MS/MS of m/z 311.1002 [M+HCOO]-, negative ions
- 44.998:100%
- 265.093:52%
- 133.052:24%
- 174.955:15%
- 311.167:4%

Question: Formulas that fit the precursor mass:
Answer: C11H14N4O4 (+1.8 ppm), C8H15FN4O5 (-2.4 ppm), C9H16F2N4OS (+2.7 ppm), C9H19N2O5P (-4.4 ppm); 8 CHNOPSFCl formulas within 5 ppm
Question: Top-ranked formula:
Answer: C11H14N4O4
Question: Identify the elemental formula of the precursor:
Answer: C12H15N4O6-
Question: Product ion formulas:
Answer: 265.093 C11H13N4O4-, 133.052 C6H5N4-
Question: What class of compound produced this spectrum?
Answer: Nucleosides, nucleotides, and analogues / Pyrrolopyrimidine nucleosides and nucleotides
Question: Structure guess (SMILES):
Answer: Nc1ncnc2c1ccn2C1OC(CO)C(O)C1O
Question: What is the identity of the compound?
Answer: tubercidin
Question: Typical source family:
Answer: Streptomycetaceae
Question: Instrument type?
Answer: Orbitrap ID-X
Question: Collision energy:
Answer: NCE 20%
